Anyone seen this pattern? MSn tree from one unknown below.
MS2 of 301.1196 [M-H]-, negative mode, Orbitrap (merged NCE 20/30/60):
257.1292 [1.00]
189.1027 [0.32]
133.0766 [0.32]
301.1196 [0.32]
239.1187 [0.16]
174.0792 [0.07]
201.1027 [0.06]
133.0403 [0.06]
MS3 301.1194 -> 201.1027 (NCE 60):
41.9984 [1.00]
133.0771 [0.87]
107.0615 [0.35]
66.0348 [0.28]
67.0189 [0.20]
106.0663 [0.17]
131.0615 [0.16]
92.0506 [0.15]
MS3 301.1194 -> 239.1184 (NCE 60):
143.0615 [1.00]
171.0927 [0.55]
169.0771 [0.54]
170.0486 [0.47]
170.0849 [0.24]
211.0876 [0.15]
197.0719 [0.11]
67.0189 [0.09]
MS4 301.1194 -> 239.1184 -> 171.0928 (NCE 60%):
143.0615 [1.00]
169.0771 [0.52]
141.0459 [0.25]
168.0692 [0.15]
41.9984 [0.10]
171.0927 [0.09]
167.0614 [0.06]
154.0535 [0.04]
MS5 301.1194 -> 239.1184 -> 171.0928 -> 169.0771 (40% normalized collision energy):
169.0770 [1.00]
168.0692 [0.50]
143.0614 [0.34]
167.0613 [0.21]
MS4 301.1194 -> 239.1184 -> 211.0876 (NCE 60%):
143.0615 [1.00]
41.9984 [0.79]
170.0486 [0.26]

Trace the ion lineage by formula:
C16H17N2O4- -(C4H4O3)-> C12H13N2O-
C16H17N2O4- -(CH2O3)-> C15H15N2O- -(C4H4O)-> C11H11N2- -(H2)-> C11H9N2-
C16H17N2O4- -(CH2O3)-> C15H15N2O- -(C2H4)-> C13H11N2O-
{"formula": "C16H18N2O4", "smiles": "O=C1CCCCN1c1cccc(NC(=O)C2(C(=O)O)CC2)c1"}
